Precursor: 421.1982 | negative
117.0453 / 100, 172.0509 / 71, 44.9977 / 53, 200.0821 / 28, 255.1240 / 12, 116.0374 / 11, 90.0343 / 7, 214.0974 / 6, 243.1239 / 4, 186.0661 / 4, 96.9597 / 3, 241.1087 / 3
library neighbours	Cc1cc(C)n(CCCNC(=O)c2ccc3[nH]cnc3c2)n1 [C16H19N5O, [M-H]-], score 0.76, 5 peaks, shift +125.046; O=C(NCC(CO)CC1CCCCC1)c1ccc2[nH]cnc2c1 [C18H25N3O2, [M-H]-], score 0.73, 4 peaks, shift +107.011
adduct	[M+HCOO]-
candidate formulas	C26H26F2 (-0.7 ppm), C11H30F2N8S2 (-0.8 ppm), C21H24N6O (-3.1 ppm), C15H29ClF4N4 (-4.5 ppm); 32 CHNOPSFCl formulas within 5 ppm
formula	C21H24N6O
smiles	O=C(NCC1CCN(CCc2ccccc2)C1)c1ccc(-n2cnnn2)cc1
instrument	Orbitrap ID-X
collision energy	60% (normalized)
